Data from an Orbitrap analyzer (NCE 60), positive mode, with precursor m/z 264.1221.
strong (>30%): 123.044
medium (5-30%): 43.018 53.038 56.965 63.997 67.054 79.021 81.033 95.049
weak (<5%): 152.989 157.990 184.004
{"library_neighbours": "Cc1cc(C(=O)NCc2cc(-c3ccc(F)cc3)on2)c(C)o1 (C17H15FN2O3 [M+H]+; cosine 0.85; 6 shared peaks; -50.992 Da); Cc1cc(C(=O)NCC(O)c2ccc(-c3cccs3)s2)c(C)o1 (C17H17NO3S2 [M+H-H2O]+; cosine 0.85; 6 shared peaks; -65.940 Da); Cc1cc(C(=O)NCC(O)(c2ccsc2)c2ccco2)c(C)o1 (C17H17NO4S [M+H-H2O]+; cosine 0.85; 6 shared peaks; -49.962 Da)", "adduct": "[M+H-H2O]+", "formula": "C14H19NO5", "fragments": "123.044 C7H7O2+, 81.033 C5H5O+, 43.018 C2H3O+", "smiles": "C(=O)(NCC1(C(=O)O)CCOCC1)c1cc(C)oc1C"}
